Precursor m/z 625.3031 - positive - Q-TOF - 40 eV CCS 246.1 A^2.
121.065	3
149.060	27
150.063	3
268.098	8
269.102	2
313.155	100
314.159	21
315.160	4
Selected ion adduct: [2M+H]+
Elemental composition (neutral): C18H20N2O3
MS2 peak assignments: 313.155 C18H21N2O3+; 268.098 C16H14NO3+; 149.060 C9H9O2+
Compound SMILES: CCOc1ccccc1C(=O)Nc1ccc(C(=O)N(C)C)cc1
Molecule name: N-[4-(dimethylcarbamoyl)phenyl]-2-ethoxybenzamide
